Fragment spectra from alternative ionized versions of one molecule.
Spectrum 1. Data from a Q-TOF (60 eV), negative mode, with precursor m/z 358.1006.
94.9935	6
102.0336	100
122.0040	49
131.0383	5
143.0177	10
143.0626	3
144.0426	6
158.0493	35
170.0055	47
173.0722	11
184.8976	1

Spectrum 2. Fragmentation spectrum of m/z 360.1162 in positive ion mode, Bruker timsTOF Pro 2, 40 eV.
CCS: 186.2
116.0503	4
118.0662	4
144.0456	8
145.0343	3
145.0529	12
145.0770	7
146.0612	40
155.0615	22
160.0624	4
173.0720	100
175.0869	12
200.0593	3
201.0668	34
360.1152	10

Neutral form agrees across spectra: 359.1079 from 358.1006 as [M-H]-, 359.1089 from 360.1162 as [M+H]+.
Which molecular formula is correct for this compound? C18H15F2N3O3. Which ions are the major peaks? from the [M+H]+ precursor, 175.0869 C10H11N2O+; 160.0624 C9H8N2O+; 145.0343 C6H5F2NO+. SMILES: c1c(NC(=O)Cc2nn(C)c(=O)c3ccccc23)cc(F)c(OC)c1F.
